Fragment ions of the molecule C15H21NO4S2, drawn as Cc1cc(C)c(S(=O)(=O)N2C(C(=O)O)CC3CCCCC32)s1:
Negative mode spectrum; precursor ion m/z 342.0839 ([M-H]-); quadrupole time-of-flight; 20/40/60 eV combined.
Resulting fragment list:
#1 70.9966(52)
#2 111.0272(1000) C6H7S-
#3 168.1023(41) C9H14NO2-
#4 174.9891(832) C6H7O2S2-
#5 342.0846(595) C15H20NO4S2-
Ion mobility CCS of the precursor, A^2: 176.4
